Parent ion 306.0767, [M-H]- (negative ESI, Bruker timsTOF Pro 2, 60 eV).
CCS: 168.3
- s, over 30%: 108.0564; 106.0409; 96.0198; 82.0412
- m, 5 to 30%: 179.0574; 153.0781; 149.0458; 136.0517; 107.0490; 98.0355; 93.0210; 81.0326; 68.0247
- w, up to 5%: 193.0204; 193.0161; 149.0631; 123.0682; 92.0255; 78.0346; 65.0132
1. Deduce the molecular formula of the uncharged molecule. C13H14ClN5O2
2. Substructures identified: amide; pyridine; aryl chloride
3. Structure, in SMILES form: Cc1c(Cl)cncc1C(=O)NC1CCOC1c1ncn[nH]1
